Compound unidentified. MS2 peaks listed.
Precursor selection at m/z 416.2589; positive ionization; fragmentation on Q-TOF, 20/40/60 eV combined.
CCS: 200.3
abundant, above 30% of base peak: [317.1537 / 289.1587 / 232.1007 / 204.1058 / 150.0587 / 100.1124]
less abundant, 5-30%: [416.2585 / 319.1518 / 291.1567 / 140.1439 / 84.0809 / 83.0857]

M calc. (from [M+H]+): 416.2589 - 1.0073 = 415.2516 Da
58 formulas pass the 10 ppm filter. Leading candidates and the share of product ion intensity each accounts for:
C20H37N3O4S +2.8 ppm, 97%
C18H39F2N3OS2 +3.3 ppm, 73%
C15H38ClN7O2S +4.8 ppm, 97%
C14H38N7O3PS +5.2 ppm, 89%
C13H34FN9O3S +6.5 ppm, 78%
Fragment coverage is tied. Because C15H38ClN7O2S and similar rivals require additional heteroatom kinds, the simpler C20H37N3O4S is chosen (+2.8 ppm; RDBE 4).
Diagnostic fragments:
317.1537 C14H25N2O4S+, loss of C6H13N
289.1587 C13H25N2O3S+, loss of C7H13NO
232.1007 C10H18NO3S+, loss of C10H20N2O
204.1058 C9H18NO2S+, loss of C11H20N2O2
150.0587 C5H12NO2S+, loss of C15H26N2O2
100.1124 C6H14N+, loss of C14H24N2O4S
84.0809 C5H10N+, loss of C15H28N2O4S; tetrahydropyridinium (piperidine type)
The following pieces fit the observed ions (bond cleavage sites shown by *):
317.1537 *C(=O)C(C)(C)NC(=O)C1CCN(S(=O)(=O)CCCC)CC1
289.1587 *C(C)(C)NC(=O)C1CCN(S(=O)(=O)CCCC)CC1
232.1007 *C(=O)C1CCN(S(=O)(=O)CCCC)CC1
204.1058 *C1CCN(S(=O)(=O)CCCC)CC1
So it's CCCCS(=O)(=O)N1CCC(C(=O)NC(C)(C)C(=O)NCC2CCCC2)CC1, which fits C20H37N3O4S.
